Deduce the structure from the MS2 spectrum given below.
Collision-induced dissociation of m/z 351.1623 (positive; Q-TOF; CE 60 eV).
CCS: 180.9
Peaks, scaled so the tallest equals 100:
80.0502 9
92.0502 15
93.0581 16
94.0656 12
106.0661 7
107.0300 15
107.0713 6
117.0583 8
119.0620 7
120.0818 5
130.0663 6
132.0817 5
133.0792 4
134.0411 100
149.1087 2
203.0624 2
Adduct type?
[M+H]+
If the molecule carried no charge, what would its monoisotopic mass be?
350.1543
Formula, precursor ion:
C20H20FN4O+
Which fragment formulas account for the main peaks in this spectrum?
134.0411 C8H5FN+, 107.0300 C7H4F+, 94.0656 C6H8N+
Give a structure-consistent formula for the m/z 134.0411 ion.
C8H5FN+
Anyone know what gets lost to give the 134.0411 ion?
C12H15N3O
What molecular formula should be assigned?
C20H19FN4O
What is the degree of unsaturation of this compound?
13
What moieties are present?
lactam, secondary amine, nitrile, benzene ring, pyridine, aryl fluoride
Can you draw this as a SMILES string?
c1(CNC2CC(=O)N(C3CC3)C2c2cccnc2)ccc(C#N)c(F)c1
Proposed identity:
4-({[(2S,3R)-1-cyclopropyl-5-oxo-2-(pyridin-3-yl)pyrrolidin-3-yl]amino}methyl)-2-fluorobenzonitrile
